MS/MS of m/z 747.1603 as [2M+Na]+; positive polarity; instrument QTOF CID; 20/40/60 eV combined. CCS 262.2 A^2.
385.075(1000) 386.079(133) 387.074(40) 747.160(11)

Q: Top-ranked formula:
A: C18H19ClN2O2S
